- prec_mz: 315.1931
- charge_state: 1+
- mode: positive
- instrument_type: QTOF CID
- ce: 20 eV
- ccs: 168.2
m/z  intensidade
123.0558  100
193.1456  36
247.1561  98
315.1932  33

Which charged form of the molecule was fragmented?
[M+H]+
What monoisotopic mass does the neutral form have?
314.1855
Which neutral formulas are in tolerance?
C16H22N6O (+1.0 ppm), C13H23FN6O2 (-2.6 ppm), C10H27ClN6O3 (+8.0 ppm); 23 CHNOPSFCl formulas within 10 ppm
Candidate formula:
C16H22N6O
Enter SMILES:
O=C(CCn1cccn1)N1CCC(c2nnc3n2CCC3)CC1
